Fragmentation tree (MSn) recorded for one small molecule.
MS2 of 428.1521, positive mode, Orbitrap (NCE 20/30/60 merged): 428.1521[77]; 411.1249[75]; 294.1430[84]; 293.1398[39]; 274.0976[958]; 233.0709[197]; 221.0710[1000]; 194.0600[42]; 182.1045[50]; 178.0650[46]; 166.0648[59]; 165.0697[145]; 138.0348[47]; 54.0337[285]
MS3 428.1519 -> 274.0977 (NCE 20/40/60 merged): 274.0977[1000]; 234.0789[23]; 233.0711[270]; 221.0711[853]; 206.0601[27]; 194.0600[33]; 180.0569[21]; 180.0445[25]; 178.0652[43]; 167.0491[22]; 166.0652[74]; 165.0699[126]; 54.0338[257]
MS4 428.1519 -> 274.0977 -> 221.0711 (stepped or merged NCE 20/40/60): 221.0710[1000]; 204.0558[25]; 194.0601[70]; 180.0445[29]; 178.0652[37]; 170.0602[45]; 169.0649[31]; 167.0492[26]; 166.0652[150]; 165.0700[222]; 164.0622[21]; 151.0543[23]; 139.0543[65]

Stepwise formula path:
C24H19FN5O2+ -(C7H7FN2O)-> C17H12N3O+ -(C3H3N)-> C14H9N2O+
1. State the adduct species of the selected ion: [M+H]+
2. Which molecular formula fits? C24H18FN5O2
3. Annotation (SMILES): O=C(Nc1ccc(F)c(C(N)=O)c1)c1cn(CCC#N)nc1-c1cccc2ccccc12
